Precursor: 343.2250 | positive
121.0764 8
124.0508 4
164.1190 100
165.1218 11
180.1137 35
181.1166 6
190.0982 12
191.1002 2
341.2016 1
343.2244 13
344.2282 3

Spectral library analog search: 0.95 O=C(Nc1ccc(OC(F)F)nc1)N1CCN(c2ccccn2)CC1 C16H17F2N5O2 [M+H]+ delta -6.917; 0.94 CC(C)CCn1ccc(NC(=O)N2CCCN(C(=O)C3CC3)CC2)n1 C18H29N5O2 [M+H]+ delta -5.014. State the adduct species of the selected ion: [M+H]+. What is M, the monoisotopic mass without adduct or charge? 342.2168. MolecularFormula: C18H26N6O. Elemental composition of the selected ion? C18H27N6O+. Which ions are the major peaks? 190.0982 C10H12N3O+; 180.1137 C9H14N3O+; 164.1190 C9H14N3+; 124.0508 C5H6N3O+; 121.0764 C7H9N2+. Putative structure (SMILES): CCC(C)n1ncc(NC(=O)N2CCN(c3ccccn3)CC2)c1C. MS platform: Bruker timsTOF Pro 2. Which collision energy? 20 eV. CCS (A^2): 181.0.
